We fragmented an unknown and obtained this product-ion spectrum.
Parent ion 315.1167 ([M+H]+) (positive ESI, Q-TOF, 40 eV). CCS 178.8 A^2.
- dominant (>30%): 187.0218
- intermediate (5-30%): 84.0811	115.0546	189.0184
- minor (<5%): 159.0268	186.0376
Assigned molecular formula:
C17H18N2O2S
Report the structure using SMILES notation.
O=C(NC1CCCCNC1=O)c1cc(-c2ccccc2)cs1
